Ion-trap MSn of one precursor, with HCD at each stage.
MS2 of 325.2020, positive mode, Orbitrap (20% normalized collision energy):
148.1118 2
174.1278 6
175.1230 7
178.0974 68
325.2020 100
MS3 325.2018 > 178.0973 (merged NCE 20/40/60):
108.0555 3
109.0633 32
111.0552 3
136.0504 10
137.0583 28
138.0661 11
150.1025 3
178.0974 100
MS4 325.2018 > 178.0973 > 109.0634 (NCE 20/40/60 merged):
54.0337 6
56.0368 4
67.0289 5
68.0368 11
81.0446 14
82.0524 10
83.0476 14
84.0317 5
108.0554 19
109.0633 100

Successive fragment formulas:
C19H25N4O+ -(C10H13N)-> C9H12N3O+ -(C4H5O)-> C5H7N3+
Adduct: [M+H]+
Formula: C19H24N4O
Smiles: c1(=O)c(N2CCN(CCc3ccccc3)CC2)nccn1C1CC1
